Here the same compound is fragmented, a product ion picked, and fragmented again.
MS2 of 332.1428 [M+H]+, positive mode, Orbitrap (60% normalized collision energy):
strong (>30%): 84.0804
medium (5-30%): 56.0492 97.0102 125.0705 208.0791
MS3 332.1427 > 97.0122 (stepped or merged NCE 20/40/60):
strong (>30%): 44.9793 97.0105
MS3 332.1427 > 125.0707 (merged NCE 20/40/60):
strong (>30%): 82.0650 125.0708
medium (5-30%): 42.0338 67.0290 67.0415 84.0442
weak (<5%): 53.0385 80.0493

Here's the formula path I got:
C17H22N3O2S+ -(C11H13NOS)-> C6H9N2O+
formula	C17H21N3O2S
smiles	Cc1cc(C)nc(OC2CCCN(C(=O)Cc3ccsc3)C2)n1
